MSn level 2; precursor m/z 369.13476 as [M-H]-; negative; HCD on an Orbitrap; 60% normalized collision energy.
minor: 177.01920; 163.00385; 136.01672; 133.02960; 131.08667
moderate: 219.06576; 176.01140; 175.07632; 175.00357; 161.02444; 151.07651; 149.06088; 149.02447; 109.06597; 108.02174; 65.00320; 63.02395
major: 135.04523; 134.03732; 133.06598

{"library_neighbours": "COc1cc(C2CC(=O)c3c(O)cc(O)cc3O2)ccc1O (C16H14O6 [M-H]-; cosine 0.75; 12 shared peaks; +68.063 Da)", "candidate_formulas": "C21H22O6 (+1.1 ppm), C19H24F2O3S (+1.7 ppm), C11H20F2N6O6 (+2.2 ppm); 43 CHNOPSFCl formulas within 5 ppm", "formula": "C21H22O6", "class": "Phenylpropanoids and polyketides > Flavonoids > Flavans", "np_class": "Shikimates and Phenylpropanoids / Flavonoids / Flavanones", "name": "5,7-dihydroxy-2-(4-hydroxy-3-methoxyphenyl)-6-(3-methylbut-2-enyl)-2,3-dihydrochromen-4-one", "smiles": "COc1cc(C2CC(=O)c3c(cc(O)c(CC=C(C)C)c3O)O2)ccc1O", "reported_from": "Paulownia tomentosa"}
